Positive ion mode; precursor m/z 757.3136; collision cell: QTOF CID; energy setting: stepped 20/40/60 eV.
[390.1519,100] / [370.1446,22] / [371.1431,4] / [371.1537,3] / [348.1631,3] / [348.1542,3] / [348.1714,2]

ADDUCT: [2M+Na]+
FORMULA: C17H20F3N5O
SMILES: Cc1c(C(=O)NC2CCCN(CCF)C2)nnn1-c1ccc(F)c(F)c1
NAME: 1-(3,4-difluorophenyl)-N-[1-(2-fluoroethyl)piperidin-3-yl]-5-methyl-1H-1,2,3-triazole-4-carboxamide
